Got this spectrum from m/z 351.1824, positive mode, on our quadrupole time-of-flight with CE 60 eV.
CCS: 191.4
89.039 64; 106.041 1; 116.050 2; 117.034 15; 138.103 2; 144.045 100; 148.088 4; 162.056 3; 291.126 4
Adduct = [M+H]+
Formula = C20H22N4O2
Groups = amide, benzene ring, pyridine, pyrazole
Smiles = CCCOc1nc(C(=O)Nc2cc3n(n2)CCCC3)cc2ccccc12
Name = 1-propoxy-N-{4H,5H,6H,7H-pyrazolo[1,5-a]pyridin-2-yl}isoquinoline-3-carboxamide
